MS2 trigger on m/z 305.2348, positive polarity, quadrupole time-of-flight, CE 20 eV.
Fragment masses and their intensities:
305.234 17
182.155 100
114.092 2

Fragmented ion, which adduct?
[M+H]+
Formula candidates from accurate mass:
C16H33ClN2O (-2.0 ppm), C17H28N4O (+4.0 ppm), C17H36S2 (+5.5 ppm), C16H32O5 (+8.4 ppm), C10H25FN10 (+9.1 ppm); 8 CHNOPSFCl formulas within 10 ppm
Write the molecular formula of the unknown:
C17H28N4O
What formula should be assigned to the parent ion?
C17H29N4O+
Compound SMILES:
Cn1c(CN(CC2CCCO2)C2CCCC2)nnc1C1CC1
